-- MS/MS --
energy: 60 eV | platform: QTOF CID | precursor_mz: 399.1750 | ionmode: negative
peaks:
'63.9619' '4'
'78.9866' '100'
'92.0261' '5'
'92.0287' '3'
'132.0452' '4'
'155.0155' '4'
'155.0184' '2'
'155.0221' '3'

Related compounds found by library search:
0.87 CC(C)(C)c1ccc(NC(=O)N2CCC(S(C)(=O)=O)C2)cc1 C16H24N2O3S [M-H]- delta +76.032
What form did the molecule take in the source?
[M-H]-
Theoretical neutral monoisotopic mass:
400.1821
Formulas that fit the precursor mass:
C22H28N2O3S (+0.5 ppm), C13H33N6O2PS2 (-5.3 ppm), C18H28N2O8 (-5.7 ppm), C17H34FO5PS (-6.5 ppm), C19H24N6O4 (-9.1 ppm); 107 CHNOPSFCl formulas within 10 ppm
Which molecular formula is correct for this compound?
C22H28N2O3S
List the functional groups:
amide; sulfone; tertiary amine; benzene ring
Which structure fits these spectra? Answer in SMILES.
CN(Cc1ccccc1NC(=O)c1cccc(S(C)(=O)=O)c1)C1CCCCC1
